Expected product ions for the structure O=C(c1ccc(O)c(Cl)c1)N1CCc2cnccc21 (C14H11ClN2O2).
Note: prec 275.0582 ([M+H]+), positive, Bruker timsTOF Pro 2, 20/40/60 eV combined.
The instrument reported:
| m/z | Rel. Int. | Ion |
| ---: | ---: | ---: |
| 154.9907 | 100 | C7H4ClO2+ |
| 275.0588 | 98 | C14H12ClN2O2+ |
| 121.0767 | 69 | C7H9N2+ |
| 99.0002 | 38 | C5H4Cl+ |
| 126.9951 | 19 | C6H4ClO+ |
| 72.9849 | 10 |  |
| 119.0610 | 4 | C7H7N2+ |
| 91.0184 | 3 | C6H3O+ |
Ion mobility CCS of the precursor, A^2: 163.8
